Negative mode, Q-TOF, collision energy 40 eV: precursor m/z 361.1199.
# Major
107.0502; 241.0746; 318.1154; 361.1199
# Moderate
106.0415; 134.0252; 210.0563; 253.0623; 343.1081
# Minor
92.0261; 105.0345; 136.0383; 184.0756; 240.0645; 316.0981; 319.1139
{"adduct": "[M-H]-", "formula": "C21H18N2O4", "smiles": "Cc1ccc(O)cc1C(=O)Nc1ccc(Oc2cccc(C(N)=O)c2)cc1"}
